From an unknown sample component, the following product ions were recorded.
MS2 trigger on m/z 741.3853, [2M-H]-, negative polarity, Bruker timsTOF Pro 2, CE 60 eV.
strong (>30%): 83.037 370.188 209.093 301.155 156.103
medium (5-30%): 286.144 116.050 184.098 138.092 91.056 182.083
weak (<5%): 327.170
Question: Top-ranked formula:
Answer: C19H25N5O3
Question: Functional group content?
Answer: carboxylic acid, amide, benzene ring, piperidine
Question: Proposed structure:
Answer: n1nc(C)n(C(Cc2ccccc2)C(=O)N2CCCC(CCC(=O)O)C2)n1
Question: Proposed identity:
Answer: 3-{1-[2-(5-methyl-1H-1,2,3,4-tetrazol-1-yl)-3-phenylpropanoyl]piperidin-3-yl}propanoic acid
